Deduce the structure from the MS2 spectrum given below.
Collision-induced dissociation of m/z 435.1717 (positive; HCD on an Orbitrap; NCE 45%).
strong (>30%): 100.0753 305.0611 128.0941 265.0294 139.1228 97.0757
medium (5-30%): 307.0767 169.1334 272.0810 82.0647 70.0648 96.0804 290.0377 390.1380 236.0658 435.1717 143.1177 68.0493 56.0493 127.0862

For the [M+H]+ case the neutral comes to 435.1717 - 1.0073 = 434.1644 Da.
101 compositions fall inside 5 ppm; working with C23H25F3N2OS (+1.0 ppm; RDBE 11).
With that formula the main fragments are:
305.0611 C17H12F3S+, loss of C6H14N2O
265.0294 C14H8F3S+, loss of C9H18N2O
139.1228 C8H15N2+, loss of C15H11F3OS
128.0941 C6H12N2O+, loss of C17H14F3S
100.0753 C5H10NO+, loss of C18H16F3NS
Fragment-to-structure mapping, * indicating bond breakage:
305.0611 *CCC=C1c2ccccc2Sc2ccc(C(F)(F)F)cc21
139.1228 *CCN1CCN(CC*)CC1
128.0941 *N1CCN(CCO)CC1
Into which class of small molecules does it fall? 1-benzothiopyrans
It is Flupenthixol, C23H25F3N2OS; SMILES string OCCN1CCN(CCC=C2c3ccccc3Sc3ccc(C(F)(F)F)cc32)CC1.
